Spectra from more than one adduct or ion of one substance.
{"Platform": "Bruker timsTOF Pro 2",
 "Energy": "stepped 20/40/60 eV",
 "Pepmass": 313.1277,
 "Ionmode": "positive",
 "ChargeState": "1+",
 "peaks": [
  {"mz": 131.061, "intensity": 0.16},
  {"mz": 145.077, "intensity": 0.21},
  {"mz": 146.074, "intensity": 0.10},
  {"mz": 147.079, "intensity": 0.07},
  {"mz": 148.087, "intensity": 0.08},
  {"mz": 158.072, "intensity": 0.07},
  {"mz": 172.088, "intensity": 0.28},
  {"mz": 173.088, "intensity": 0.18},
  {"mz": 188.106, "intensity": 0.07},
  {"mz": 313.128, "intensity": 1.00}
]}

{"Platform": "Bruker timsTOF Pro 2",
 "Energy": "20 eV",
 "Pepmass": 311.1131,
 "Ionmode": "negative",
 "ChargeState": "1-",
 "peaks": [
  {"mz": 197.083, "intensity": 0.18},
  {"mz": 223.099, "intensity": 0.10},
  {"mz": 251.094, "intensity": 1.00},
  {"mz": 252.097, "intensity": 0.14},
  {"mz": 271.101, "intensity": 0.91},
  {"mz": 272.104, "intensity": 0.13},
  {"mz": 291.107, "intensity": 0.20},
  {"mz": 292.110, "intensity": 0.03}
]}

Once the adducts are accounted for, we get 312.1204 from 313.1277 as [M+H]+; 312.1204 from 311.1131 as [M-H]-.
1. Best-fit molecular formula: C14H15F3N4O
2. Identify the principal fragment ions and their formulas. from the [M+H]+ precursor, 131.061 C8H7N2+
3. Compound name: 4,4,4-trifluoro-N-{3-[(1-methyl-1H-pyrazol-4-yl)amino]phenyl}butanamide
4. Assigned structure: Cn1cc(Nc2cccc(NC(=O)CCC(F)(F)F)c2)cn1
